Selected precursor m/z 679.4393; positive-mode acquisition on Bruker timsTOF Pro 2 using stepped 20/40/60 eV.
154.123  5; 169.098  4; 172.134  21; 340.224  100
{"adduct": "[2M+H]+", "formula": "C17H29N3O4", "smiles": "CC(=O)N1CCC(NC(=O)N2CC(C)(C)OC3(CCOC3)C2)CC1"}
